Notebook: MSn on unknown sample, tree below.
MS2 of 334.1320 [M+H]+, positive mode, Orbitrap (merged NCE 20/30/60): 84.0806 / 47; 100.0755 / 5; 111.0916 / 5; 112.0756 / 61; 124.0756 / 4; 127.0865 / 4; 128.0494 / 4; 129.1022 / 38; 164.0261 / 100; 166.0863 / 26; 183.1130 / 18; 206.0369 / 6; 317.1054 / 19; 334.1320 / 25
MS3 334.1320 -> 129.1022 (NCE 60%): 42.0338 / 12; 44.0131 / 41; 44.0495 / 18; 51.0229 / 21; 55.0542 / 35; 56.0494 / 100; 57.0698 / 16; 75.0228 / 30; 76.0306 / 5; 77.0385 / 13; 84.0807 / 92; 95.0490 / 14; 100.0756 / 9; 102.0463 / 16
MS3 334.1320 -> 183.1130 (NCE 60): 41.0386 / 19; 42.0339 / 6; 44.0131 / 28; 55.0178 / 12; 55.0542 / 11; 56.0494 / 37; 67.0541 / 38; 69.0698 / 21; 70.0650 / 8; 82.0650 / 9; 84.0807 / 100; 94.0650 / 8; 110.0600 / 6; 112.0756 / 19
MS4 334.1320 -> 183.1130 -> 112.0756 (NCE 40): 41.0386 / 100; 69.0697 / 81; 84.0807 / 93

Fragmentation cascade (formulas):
C17H21ClN3O2+ -(C11H8ClNO)-> C6H13N2O+
C17H21ClN3O2+ -(C8H6ClN)-> C9H15N2O2+ -(C3H5NO)-> C6H10NO+
{"formula": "C17H20ClN3O2", "smiles": "NC(=O)C1CCCN(C(=O)CCn2ccc3cc(Cl)ccc32)C1"}
